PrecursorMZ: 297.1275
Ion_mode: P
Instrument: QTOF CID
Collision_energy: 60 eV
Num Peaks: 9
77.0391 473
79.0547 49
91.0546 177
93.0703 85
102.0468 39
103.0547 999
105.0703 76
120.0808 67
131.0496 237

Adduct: [M+H]+
Neutral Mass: 296.1195
Precursor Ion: C14H21N2O3S+
Formula: C14H20N2O3S
Smiles: Cc1cc(C)c(S(N)(=O)=O)cc1C(=O)NCC1CCC1
